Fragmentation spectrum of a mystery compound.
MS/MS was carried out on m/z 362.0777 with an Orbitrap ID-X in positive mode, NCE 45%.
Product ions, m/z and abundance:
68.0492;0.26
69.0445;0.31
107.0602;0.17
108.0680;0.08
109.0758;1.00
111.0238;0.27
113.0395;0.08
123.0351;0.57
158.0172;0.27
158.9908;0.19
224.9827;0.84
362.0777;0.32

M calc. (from [M+H]+): 362.0777 - 1.0073 = 361.0704 Da
Taking C14H14F3N3O3S from the 61 candidates at 5 ppm (-1.0 ppm error, RDBE 8).
Assigned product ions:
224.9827 C7H4F3O3S+, loss of C7H11N3
109.0758 C6H9N2+, loss of C8H6F3NO3S
108.0680 C6H8N2+, loss of C8H7F3NO3S
107.0602 C6H7N2+, loss of C8H8F3NO3S
69.0445 C3H5N2+, loss of C11H10F3NO3S
68.0492 C4H6N+, loss of C10H9F3N2O3S
Candidate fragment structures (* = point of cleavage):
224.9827 *S(=O)(=O)c1ccccc1OC(F)(F)F
69.0445 *n1ccnc1
68.0492 *CC1CN(*)C1
The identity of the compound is O=S(=O)(c1ccccc1OC(F)(F)F)N1CC(Cn2ccnc2)C1, formula C14H14F3N3O3S.
